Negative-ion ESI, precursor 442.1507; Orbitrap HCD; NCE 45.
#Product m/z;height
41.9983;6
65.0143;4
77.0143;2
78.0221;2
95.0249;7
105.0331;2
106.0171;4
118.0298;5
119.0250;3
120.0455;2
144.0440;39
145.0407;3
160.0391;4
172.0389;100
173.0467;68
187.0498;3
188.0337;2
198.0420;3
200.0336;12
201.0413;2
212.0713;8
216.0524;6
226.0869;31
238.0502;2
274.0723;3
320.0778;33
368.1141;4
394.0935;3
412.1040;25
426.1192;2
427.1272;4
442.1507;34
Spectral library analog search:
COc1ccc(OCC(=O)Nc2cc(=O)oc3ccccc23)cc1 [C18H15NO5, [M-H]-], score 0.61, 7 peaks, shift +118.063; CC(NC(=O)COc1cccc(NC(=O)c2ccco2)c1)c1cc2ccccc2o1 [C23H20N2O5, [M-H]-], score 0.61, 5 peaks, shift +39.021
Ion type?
[M-H]-
exact_mass_neutral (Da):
443.1594
Candidate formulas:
C15H27ClFN5O7 (-0.7 ppm), C14H27F2N7O3S2 (-1.2 ppm), C16H30F5NO3S2 (-1.7 ppm), C24H21N5O4 (-3.1 ppm), C19H27ClFN5O2S (+4.9 ppm); 101 CHNOPSFCl formulas within 5 ppm
Formula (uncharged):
C24H21N5O4
Assign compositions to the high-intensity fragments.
412.1040 C22H14N5O4-; 320.0778 C16H10N5O3-; 226.0869 C14H12NO2-; 200.0336 C9H4N4O2-; 173.0467 C8H5N4O-; 172.0389 C8H4N4O-; 144.0440 C7H4N4-; 95.0249 C4H3N2O-
Which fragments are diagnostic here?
41.9983 = cyanate
What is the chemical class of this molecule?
Diphenylmethanes
Annotated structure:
COc1ccc(C(NC(=O)c2cnc(-c3cccnn3)[nH]c2=O)c2ccc(OC)cc2)cc1
